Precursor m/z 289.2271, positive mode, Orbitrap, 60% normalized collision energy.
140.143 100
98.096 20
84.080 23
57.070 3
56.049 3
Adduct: [M+H]+
Candidate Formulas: C18H28N2O (-1.2 ppm), C11H25FN8 (+4.2 ppm)
Formula: C18H28N2O
Diagnostic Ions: 84.080 = tetrahydropyridinium (piperidine type); 57.070 = butyl cation
Class: Carboxylic acids and derivatives / Amino acids, peptides, and analogues
Name: Levobupivacaine
Smiles: CCCCN1CCCCC1C(=O)Nc1c(C)cccc1C
